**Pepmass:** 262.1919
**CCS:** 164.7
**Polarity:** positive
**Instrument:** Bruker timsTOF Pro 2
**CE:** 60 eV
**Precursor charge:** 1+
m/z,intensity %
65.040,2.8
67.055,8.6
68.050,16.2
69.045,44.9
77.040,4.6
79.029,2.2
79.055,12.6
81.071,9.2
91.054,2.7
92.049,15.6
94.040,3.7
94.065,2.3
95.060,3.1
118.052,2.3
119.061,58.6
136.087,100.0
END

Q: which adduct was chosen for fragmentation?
[M+H]+
Assigned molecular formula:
C15H23N3O
Total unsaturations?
6
Structure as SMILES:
OCC1CCCCCC1Nc1ccnc(C2CC2)n1
